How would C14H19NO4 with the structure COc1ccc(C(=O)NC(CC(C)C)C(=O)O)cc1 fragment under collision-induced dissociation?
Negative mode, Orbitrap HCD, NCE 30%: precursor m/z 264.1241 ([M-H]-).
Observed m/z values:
220.134 (100, C13H18NO2-), 264.124 (27, C14H18NO4-), 162.056 (19, C9H8NO2-), 82.066 (11, C5H8N-), 148.040 (8, C8H6NO2-), 93.034 (6, C6H5O-), 205.110 (5, C12H15NO2-), 150.056 (3, C8H8NO2-)
